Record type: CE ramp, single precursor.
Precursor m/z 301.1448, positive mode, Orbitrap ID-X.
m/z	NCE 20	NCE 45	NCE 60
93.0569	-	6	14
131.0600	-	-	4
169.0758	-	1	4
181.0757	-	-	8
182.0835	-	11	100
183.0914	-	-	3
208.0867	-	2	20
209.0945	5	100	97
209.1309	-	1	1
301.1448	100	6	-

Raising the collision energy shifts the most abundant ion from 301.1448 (C19H17N4+) to 182.0835 (C12H10N2+).
Adduct: [M+H]+
Fragments: 209.0945 C13H11N3+, 208.0867 C13H10N3+, 182.0835 C12H10N2+, 93.0569 C6H7N+
Formula: C19H16N4
Smiles: c1cncc(CNc2ccc(-c3cn4ccccc4n3)cc2)c1
